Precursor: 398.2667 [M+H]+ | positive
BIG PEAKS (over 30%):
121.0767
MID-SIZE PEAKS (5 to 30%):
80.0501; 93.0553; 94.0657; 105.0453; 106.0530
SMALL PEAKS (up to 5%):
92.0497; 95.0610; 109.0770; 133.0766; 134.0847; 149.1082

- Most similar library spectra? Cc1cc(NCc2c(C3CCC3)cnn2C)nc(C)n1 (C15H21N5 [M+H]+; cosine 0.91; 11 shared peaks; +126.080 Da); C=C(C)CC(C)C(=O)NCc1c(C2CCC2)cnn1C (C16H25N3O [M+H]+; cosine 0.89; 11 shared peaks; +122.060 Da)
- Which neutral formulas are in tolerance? C21H31N7O (+1.0 ppm), C26H33F2N (+3.3 ppm), C17H37ClFN5O2 (-6.4 ppm); 36 CHNOPSFCl formulas within 10 ppm
- Best-fit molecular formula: C21H31N7O
- Key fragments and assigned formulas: 121.0767 C7H9N2+, 105.0453 C6H5N2+, 80.0501 C5H6N+
- Propose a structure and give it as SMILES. C1(c2cnn(C)c2CNC2CCN(c3nc(C(=O)NC)nc(C)c3C)C2)CCC1
- Instrument: Bruker timsTOF Pro 2
- Which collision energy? 60 eV
- Collision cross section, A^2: 195.1
